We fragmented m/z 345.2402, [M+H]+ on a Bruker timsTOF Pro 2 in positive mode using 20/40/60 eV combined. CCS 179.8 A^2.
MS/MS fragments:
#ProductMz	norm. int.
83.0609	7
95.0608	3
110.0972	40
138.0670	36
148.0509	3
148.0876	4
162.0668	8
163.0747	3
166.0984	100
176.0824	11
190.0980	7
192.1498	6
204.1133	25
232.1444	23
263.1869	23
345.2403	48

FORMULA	C18H28N6O
NAME	6-ethoxy-N-methyl-N-{[(2R,3S)-1-methyl-2-(1-methyl-1H-imidazol-5-yl)piperidin-3-yl]methyl}pyrazin-2-amine
SMILES	CCOc1cncc(N(C)CC2CCCN(C)C2c2cncn2C)n1
